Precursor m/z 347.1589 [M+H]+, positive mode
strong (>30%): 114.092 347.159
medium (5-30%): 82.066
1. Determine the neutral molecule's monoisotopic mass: 346.1504
2. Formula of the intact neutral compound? C16H21F3N2O3
3. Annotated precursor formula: C16H22F3N2O3+
4. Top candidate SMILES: c1(C(F)(F)F)ccccc1OCCNC(=O)C1CC(OC)CN1C
5. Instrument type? Bruker timsTOF Pro 2
6. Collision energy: 20 eV
7. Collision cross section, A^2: 175.7
